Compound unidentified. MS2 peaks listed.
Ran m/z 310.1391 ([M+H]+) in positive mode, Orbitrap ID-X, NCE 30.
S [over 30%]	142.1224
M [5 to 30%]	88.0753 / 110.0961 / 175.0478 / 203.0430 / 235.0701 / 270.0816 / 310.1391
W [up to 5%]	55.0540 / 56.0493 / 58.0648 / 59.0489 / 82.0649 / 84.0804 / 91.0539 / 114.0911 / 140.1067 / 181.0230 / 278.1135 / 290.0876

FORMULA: C15H20FN3OS
SMILES: COCCN1CCC(Nc2nc3cccc(F)c3s2)CC1
